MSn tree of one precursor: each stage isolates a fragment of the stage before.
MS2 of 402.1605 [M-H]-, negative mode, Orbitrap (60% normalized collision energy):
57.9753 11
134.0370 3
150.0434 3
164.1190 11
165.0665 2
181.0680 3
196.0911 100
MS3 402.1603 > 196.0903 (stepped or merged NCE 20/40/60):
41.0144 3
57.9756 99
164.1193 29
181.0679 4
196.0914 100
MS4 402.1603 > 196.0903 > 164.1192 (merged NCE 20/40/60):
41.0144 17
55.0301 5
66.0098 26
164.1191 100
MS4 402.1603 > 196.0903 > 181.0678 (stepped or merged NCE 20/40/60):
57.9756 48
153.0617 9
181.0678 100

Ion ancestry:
C19H24N5O3S- -(C10H10N2O3)-> C9H14N3S- -(S)-> C9H14N3-
C19H24N5O3S- -(C10H10N2O3)-> C9H14N3S- -(CH3)-> C8H11N3S-
FORMULA: C19H25N5O3S
SMILES: c1(SCC(=O)NNC(=O)c2ccc(OC)cc2)nnc(C2CCCCC2)n1C
